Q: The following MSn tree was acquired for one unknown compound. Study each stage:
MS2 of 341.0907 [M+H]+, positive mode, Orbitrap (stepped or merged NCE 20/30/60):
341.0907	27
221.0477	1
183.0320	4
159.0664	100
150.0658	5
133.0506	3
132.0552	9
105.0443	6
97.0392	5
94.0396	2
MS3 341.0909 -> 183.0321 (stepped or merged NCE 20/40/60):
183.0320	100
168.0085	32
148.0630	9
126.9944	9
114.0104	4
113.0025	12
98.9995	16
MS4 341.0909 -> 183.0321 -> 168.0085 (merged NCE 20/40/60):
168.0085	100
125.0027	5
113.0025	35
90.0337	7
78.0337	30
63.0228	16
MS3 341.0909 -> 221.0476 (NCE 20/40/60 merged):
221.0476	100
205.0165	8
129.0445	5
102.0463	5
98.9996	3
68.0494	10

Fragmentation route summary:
C16H14ClN6O+ -(C8H6N4)-> C8H8ClN2O+ -(CH3)-> C7H5ClN2O+
C16H14ClN6O+ -(C5H4N4)-> C11H10ClN2O+
formula: C16H13ClN6O
smiles: CN(c1nc2cc(Cl)ccc2o1)C1CN(c2nccnc2C#N)C1
